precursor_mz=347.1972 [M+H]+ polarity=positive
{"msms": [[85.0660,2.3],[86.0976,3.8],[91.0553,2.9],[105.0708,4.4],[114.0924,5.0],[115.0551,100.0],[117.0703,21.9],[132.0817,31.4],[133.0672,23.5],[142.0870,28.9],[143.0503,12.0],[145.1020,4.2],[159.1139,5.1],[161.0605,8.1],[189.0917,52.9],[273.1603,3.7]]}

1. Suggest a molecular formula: C19H26N2O4
2. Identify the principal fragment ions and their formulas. 189.0917 C12H13O2+, 132.0817 C9H10N+, 115.0551 C9H7+
3. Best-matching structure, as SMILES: CCOC(=O)C1(NC(=O)CNC(=O)C(C)CC)CCc2ccccc21
4. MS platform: Bruker timsTOF Pro 2
5. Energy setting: stepped 20/40/60 eV
6. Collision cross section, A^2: 263.9
